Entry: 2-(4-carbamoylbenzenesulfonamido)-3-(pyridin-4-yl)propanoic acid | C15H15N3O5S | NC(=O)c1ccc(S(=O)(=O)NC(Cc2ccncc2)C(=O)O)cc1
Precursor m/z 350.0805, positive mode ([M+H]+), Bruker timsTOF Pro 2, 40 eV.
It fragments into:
peak_mz    rel. int.  annotation
150.056    999        C8H8NO2+
93.058     494        C6H7N+
333.054    134        C15H13N2O5S+
104.050    127        C7H6N+
287.050    105        C14H11N2O3S+
121.077    75         C7H9N2+
120.045    74         C7H6NO+
223.087    68
121.030    40
106.065    38         C7H8N+
103.019    38         C7H3O+
269.094    37
92.050     37         C6H6N+
122.060    31         C7H8NO+
305.060    25         C14H13N2O4S+
184.008    23         C7H6NO3S+
80.049     23         C5H6N+
